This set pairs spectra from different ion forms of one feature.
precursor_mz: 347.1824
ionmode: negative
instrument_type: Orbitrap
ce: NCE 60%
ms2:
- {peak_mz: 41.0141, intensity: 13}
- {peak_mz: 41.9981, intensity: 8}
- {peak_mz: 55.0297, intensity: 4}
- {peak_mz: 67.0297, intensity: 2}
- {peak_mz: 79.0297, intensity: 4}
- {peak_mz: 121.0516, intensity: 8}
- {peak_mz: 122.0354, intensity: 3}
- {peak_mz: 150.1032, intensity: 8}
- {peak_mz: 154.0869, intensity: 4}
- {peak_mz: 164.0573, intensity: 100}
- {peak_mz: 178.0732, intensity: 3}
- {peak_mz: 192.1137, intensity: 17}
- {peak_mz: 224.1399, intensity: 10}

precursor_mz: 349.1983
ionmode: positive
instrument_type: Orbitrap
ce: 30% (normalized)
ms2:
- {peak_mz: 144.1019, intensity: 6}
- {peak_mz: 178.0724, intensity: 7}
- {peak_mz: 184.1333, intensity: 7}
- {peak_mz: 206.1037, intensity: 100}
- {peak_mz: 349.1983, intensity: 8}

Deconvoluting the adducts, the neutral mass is 348.1897 from 347.1824 as [M-H]-, 348.1910 from 349.1983 as [M+H]+.
formula	C16H24N6O3
fragments	from the [M+H]+ precursor, 206.1037 C9H12N5O+; 184.1333 C10H18NO2+; 178.0724 C7H8N5O+; 144.1019 C7H14NO2+
smiles	n1cc2c(=O)[nH]c(NCCCN3CCC(C(=O)OC)CC3)nc2n1C
